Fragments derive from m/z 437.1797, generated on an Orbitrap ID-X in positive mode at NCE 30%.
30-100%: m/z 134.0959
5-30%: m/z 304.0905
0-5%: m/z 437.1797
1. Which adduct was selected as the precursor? [M+H]+
2. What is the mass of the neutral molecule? 436.1722
3. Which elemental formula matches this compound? C21H23F3N4O3
4. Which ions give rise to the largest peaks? 304.0905 C12H13F3N3O3+; 134.0959 C9H12N+
5. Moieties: amide; lactam; benzene ring; piperidine; trifluoromethyl
6. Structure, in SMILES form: Cc1ccc(N2CC(C(=O)N3CCC(c4nnc(C(F)(F)F)o4)CC3)CC2=O)cc1C
